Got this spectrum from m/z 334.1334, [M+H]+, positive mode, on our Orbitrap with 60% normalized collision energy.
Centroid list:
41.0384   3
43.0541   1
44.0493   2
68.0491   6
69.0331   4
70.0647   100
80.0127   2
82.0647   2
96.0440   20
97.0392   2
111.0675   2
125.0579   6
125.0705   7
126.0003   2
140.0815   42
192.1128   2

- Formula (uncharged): C15H19N5O2S
- Annotation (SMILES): CN(C)c1ccc(OC2CCN(C(=O)Nc3cccs3)C2)nn1
